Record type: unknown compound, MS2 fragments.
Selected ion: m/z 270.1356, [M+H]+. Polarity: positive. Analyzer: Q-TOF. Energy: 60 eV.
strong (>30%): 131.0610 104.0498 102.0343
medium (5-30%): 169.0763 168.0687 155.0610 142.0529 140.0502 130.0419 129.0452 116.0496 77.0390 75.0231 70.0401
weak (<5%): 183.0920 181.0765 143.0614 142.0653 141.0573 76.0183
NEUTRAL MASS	269.1277
PRECURSOR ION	C14H16N5O+
FRAGMENTS	168.0687 C11H8N2+, 155.0610 C10H7N2+, 131.0610 C8H7N2+, 130.0419 C7H4N3+, 129.0452 C8H5N2+, 104.0498 C7H6N+, 102.0343 C7H4N+, 77.0390 C6H5+
DIAGNOSTIC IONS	77.0390 = phenyl
FORMULA	C14H15N5O
RDBE	10
GROUPS	alcohol, aniline nitrogen, nitrile, benzene ring, pyrrolidine
SMILES	n1ccn(CC2(O)CCN(c3ccc(C#N)cc3)C2)n1
NAME	4-{3-hydroxy-3-[(1H-1,2,3-triazol-1-yl)methyl]pyrrolidin-1-yl}benzonitrile
